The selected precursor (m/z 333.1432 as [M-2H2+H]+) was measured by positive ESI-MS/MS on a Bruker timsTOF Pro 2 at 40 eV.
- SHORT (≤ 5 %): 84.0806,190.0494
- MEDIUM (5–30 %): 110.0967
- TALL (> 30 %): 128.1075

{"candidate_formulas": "C17H24N2O5 (-3.9 ppm), C13H20N8O3 (+4.1 ppm), C12H25ClF4N4 (-9.4 ppm); 42 CHNOPSFCl formulas within 10 ppm", "formula": "C17H24N2O5", "smiles": "COc1ccc(CNC(=O)CCC(=O)N2CCOCC2)cc1OC"}
